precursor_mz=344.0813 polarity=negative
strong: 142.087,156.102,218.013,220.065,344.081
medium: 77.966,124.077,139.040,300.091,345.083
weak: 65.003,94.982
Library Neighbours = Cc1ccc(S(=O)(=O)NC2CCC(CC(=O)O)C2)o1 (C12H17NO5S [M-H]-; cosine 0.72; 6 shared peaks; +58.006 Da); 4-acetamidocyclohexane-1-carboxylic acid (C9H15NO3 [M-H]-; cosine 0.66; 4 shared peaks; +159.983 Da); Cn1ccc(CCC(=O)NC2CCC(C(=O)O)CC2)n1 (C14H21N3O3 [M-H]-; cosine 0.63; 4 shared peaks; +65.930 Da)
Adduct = [M-H]-
Neutral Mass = 345.0882
Formula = C14H19NO7S
Rdbe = 6
Name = 2-(1-{[4-(methoxycarbonyl)-5-methylfuran-2-yl]sulfonyl}piperidin-4-yl)acetic acid
Smiles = COC(=O)c1cc(S(=O)(=O)N2CCC(CC(=O)O)CC2)oc1C
Instrument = Bruker timsTOF Pro 2
Collision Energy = stepped 20/40/60 eV
Ccs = 174.2
